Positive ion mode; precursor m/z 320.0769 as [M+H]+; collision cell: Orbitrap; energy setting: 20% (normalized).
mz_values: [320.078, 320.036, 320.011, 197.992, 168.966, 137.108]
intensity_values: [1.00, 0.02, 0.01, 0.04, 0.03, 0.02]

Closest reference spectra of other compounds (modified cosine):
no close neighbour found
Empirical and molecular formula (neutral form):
C15H18BrN3
Write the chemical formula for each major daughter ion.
197.992 C8H9BrN+
Structure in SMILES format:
C1C(Cn2cc(C)cn2)CN1Cc1cccc(Br)c1
